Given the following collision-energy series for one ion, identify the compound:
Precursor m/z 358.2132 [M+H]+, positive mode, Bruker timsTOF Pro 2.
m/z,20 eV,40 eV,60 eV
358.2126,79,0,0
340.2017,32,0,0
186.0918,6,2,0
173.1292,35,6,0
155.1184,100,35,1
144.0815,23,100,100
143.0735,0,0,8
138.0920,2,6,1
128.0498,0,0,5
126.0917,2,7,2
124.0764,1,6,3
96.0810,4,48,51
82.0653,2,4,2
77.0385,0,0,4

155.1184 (C8H15N2O+) is most intense at low collision energy but is overtaken by 144.0815 (C10H10N+) at high collision energy.
Molecular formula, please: C20H27N3O3. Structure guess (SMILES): CNC(=O)CC1(O)CCCN(C(=O)CCc2cn(C)c3ccccc23)C1.
